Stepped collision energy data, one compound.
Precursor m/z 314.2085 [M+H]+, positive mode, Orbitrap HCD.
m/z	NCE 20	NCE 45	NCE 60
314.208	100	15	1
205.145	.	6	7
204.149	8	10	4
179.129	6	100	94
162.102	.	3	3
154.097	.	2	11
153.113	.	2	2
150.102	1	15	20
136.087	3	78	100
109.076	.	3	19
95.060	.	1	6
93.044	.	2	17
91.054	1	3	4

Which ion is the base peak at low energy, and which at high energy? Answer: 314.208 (C16H24N7+) and 136.087 (C7H10N3+), respectively.
- What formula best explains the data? C16H23N7
- Translate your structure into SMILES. Cc1cc(N(C)C)nc(N2CCN(c3nccnc3C)CC2)n1
